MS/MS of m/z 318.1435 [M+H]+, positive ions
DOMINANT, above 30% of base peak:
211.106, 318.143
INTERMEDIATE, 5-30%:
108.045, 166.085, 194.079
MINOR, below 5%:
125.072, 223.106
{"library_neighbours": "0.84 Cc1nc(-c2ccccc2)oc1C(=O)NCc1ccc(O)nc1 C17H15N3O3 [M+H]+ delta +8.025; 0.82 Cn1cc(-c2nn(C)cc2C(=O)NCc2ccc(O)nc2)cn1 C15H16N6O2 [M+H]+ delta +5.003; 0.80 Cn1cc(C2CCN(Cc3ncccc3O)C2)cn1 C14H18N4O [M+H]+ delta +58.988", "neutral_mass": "317.1351", "formula": "C14H18F3N3O2", "rdbe": "6", "smiles": "N1(CC(F)(F)F)CCCC(C(=O)NCc2ccc(O)nc2)C1", "instrument": "Bruker timsTOF Pro 2", "collision_energy": "20 eV", "ccs": "171.4"}
